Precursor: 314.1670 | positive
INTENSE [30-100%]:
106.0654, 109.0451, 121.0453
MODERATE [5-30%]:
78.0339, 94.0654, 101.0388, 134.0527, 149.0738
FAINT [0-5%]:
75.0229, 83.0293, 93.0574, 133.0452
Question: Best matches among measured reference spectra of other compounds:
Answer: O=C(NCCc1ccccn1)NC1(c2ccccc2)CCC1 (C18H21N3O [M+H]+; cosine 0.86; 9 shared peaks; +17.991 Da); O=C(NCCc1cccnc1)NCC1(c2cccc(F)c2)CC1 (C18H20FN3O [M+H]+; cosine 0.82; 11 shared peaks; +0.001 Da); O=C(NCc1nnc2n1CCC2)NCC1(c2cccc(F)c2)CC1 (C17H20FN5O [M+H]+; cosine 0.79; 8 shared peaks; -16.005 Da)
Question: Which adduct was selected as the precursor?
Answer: [M+H]+
Question: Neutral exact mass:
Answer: 313.1590
Question: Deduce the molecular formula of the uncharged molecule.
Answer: C18H20FN3O
Question: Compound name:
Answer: 3-[1-(4-fluorophenyl)cyclobutyl]-1-[2-(pyridin-2-yl)ethyl]urea
Question: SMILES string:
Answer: O=C(NCCc1ccccn1)NC1(c2ccc(F)cc2)CCC1
Question: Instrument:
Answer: Bruker timsTOF Pro 2
Question: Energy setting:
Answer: 60 eV
Question: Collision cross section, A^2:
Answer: 173.5
